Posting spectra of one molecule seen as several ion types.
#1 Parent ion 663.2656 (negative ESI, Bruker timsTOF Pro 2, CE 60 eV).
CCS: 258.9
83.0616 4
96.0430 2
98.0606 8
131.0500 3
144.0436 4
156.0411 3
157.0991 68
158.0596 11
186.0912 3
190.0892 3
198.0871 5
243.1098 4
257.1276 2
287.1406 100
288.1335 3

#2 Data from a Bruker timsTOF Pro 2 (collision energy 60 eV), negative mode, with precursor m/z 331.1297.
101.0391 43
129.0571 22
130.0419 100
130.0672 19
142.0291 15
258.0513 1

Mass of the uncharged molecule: 332.1364 from 663.2656 as [2M-H]-, 332.1370 from 331.1297 as [M-H]-.
{"formula": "C17H20N2O5", "fragments": "from the [2M-H]- precursor, 287.1406 C16H19N2O3-, 158.0596 C10H8NO-, 157.0991 C7H13N2O2-, 144.0436 C9H6NO-, 98.0606 C5H8NO-", "smiles": "CC(=O)NCC1CN(Cc2ccc3oc(C(=O)O)cc3c2)CCO1"}
